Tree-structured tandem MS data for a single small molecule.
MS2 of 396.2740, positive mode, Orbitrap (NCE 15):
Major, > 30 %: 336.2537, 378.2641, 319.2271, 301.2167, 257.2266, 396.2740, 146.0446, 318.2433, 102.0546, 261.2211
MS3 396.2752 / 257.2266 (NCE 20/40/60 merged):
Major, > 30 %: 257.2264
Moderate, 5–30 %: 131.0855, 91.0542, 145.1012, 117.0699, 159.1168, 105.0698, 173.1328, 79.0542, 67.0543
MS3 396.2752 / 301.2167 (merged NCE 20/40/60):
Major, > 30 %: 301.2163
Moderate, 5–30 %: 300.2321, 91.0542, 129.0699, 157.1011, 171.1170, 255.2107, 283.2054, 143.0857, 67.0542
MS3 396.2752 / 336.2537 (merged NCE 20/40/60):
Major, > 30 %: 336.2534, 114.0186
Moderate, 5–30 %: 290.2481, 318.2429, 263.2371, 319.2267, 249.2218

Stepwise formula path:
C22H38NO5+, minus C2H9NO3 gives C20H29O2+
C22H38NO5+, minus C2H4O2 gives C20H34NO3+
{"adduct": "[M+H-2H2O]+", "formula": "C22H41NO7", "class": "Fatty acids and conjugates", "name": "Fumifungin", "smiles": "CCCCCCC(O)CCCCCCC=CC(O)C(OC(C)=O)C(O)C(N)C(=O)O"}
